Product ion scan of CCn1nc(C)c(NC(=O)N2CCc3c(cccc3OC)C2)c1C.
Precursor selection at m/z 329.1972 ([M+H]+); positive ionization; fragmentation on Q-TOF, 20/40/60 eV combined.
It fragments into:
strong (>30%): 166.0985 329.1977
medium (5-30%): 138.0671 164.1079
weak (<5%): 95.0616 121.0406 135.0815
CCS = 187.5
